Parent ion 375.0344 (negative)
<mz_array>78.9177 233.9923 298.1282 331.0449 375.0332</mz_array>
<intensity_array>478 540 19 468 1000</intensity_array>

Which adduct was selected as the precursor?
[M-H]-
Elemental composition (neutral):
C17H17BrN2O3
Precursor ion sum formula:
C17H16BrN2O3-
Major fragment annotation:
331.0449 C16H16BrN2O-, 233.9923 C11H9BrN-, 78.9177 Br-
Detected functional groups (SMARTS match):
carboxylic acid, amide, benzene ring, pyrrolidine, aryl bromide
SMILES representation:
Cn1c(C(=O)N2CCC(C(=O)O)C2)ccc1-c1ccc(Br)cc1
MS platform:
Bruker timsTOF Pro 2
Which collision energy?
20/40/60 eV combined
Collision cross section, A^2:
191.8
